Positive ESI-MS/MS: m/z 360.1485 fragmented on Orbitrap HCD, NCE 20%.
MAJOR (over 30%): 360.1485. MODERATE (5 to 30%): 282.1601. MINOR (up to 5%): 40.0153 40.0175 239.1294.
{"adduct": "[M+H]+", "candidate_formulas": "C17H21N5O2S (-1.0 ppm), C12H24F3N5S2 (-3.6 ppm), C12H25NO11 (-4.3 ppm); 31 CHNOPSFCl formulas within 5 ppm", "formula": "C17H21N5O2S", "smiles": "CS(=O)(=O)NC1CC(Nc2nc(-c3cccnc3)nc3c2CCC3)C1"}
